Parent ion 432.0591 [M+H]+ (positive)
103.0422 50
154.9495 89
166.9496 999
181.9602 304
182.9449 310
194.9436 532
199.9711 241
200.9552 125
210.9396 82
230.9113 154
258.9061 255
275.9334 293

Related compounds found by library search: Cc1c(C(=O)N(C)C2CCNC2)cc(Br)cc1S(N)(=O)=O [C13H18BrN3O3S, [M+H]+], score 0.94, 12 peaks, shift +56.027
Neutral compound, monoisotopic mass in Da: 431.0514
Which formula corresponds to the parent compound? C16H22BrN3O4S
Calculated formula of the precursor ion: C16H23BrN3O4S+
How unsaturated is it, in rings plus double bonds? 7
Substructure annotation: amide, sulfonamide, benzene ring, piperidine, aryl bromide
Suggested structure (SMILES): O=S(N)(=O)c1cc(Br)cc(C(=O)N2CCC(C(=O)NCC)CC2)c1C
MS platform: Bruker timsTOF Pro 2
Energy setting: 60 eV
CCS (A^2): 194.6
